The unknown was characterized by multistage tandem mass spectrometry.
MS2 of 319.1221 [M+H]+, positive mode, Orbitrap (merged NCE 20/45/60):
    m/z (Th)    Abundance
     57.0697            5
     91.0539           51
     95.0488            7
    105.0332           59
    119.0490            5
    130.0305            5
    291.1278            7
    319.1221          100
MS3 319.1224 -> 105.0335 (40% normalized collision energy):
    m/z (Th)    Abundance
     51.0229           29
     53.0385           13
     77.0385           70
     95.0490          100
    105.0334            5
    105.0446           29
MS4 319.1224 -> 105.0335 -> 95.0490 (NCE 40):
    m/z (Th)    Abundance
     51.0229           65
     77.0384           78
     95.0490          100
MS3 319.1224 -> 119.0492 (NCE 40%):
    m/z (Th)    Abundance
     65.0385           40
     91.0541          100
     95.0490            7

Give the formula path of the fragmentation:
C15H19N4O2S+ -(C8H14N4OS)-> C7H5O+
C15H19N4O2S+ -(C7H12N4OS)-> C8H7O+
Which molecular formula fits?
C15H18N4O2S
2D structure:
CC(C)(C)c1nnc(SCC(=O)c2ccccc2)n(N)c1=O
Record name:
4-amino-6-tert-butyl-3-[(2-oxo-2-phenylethyl)sulfanyl]-1,2,4-triazin-5(4H)-one
